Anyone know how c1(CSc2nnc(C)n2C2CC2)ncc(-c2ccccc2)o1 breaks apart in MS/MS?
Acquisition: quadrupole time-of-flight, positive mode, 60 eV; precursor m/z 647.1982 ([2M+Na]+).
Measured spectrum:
{146.068 : 4 "C6H9N3Na+"; 146.071 : 3; 146.073 : 4; 162.012 : 5; 177.033 : 80; 212.014 : 5 "C10H7NNaOS+"; 335.095 : 100 "C16H16N4NaOS+"}
Collision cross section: 256.6
